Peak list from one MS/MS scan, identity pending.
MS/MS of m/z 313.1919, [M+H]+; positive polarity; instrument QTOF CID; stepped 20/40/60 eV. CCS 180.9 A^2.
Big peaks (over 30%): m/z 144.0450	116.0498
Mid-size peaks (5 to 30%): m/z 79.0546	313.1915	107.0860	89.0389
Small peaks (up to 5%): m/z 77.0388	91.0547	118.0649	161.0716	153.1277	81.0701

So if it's [M+H]+, the molecule itself is 313.1919 - 1.0073 = 312.1846 Da.
Exam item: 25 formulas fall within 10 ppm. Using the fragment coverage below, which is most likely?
C10H26FN6O2P +2.4 ppm, 57%
C19H24N2O2 +2.7 ppm, 100%
C14H25ClN6 +5.4 ppm, 76%
Result: C19H24N2O2 explains the most MS/MS signal at +2.7 ppm, RDBE 9.
Fragment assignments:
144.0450 C9H6NO+, loss of C10H19NO
116.0498 C8H6N+, loss of C11H19NO2
107.0860 C8H11+, loss of C11H14N2O2
79.0546 C6H7+, loss of C13H18N2O2
77.0388 C6H5+, loss of C13H20N2O2; phenyl
Identified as CCOC1CC(NC(=O)c2ccc3cc[nH]c3c2)C12CCCC2 (molecular formula C19H24N2O2).
